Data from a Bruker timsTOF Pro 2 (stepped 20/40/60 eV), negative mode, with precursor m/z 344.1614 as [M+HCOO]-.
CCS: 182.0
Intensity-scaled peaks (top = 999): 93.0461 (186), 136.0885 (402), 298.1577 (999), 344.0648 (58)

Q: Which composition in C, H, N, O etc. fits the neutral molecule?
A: C17H21N3O2
Q: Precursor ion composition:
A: C18H22N3O4-
Q: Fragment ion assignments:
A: 298.1577 C17H20N3O2-, 136.0885 C7H10N3-, 93.0461 C5H5N2-
Q: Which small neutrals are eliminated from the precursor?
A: CH2O2 (formic acid from the adduct) to 298.1577
Q: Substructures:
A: amide; methoxy; benzene ring; pyrrolidine; pyrazole
Q: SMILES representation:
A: COc1cccc(C(C)C(=O)N2CCC(c3ccn[nH]3)C2)c1
Q: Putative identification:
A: 2-(3-methoxyphenyl)-1-[3-(1H-pyrazol-5-yl)pyrrolidin-1-yl]propan-1-one
